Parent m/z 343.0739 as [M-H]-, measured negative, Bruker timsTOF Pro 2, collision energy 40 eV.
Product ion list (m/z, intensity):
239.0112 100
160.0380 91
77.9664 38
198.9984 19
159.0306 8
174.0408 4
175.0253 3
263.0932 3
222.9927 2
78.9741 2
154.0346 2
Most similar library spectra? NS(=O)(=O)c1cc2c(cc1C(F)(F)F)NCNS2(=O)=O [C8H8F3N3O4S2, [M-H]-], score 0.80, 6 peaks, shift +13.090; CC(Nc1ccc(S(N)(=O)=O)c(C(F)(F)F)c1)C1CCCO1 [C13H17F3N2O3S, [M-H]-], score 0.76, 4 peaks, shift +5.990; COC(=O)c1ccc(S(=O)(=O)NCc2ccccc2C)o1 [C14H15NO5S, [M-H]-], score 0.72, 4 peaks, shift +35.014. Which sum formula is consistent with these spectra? C15H15F3N2O2S. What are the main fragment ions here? 198.9984 C7H4FN2O2S-; 160.0380 C7H5F3N-; 77.9664 NO2S-. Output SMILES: Cc1ccccc1CNc1ccc(S(N)(=O)=O)c(C(F)(F)F)c1.
